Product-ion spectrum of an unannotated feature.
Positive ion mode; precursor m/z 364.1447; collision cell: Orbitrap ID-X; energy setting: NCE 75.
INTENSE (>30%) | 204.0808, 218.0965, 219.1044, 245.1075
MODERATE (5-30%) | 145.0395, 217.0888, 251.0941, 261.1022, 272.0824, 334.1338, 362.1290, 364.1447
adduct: [M+H-H2O]+
formula: C24H19N3O2
smiles: Cc1ccc(-c2cc(C(=O)Nc3ccccc3C(N)=O)c3ccccc3n2)cc1
name: N-(2-carbamoylphenyl)-2-(4-methylphenyl)quinoline-4-carboxamide
